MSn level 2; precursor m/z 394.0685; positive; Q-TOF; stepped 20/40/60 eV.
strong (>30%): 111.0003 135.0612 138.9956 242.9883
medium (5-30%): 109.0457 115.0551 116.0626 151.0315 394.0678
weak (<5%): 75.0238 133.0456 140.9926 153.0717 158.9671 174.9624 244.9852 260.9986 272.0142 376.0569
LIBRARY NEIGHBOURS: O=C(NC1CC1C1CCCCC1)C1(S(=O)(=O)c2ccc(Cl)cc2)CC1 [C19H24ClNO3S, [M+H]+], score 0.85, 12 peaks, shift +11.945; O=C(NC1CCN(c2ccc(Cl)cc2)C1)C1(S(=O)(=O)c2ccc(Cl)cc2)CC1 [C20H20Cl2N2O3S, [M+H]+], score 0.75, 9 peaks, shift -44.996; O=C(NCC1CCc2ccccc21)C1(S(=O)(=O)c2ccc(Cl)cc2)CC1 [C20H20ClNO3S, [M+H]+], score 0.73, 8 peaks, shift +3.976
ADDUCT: [M+H]+
FORMULA: C19H17ClFNO3S
PRECURSOR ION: C19H18ClFNO3S+
FRAGMENTS: 242.9883 C10H8ClO3S+; 135.0612 C9H8F+; 133.0456 C9H6F+; 109.0457 C7H6F+
GROUPS: amide; sulfone; benzene ring; aryl fluoride; aryl chloride
SMILES: O=C(NC1CC1c1ccc(F)cc1)C1(S(=O)(=O)c2ccc(Cl)cc2)CC1
NAME: 1-(4-chlorobenzenesulfonyl)-N-[(1R,2S)-2-(4-fluorophenyl)cyclopropyl]cyclopropane-1-carboxamide
